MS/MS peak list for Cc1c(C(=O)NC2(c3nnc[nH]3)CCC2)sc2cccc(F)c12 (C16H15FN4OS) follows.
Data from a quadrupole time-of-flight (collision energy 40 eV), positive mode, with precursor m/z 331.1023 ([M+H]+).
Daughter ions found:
> 193.012 = 1.000
> 165.017 = 0.205
> 122.072 = 0.203
> 95.061 = 0.025
> 78.034 = 0.024
> 107.048 = 0.022
Collision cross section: 177.6
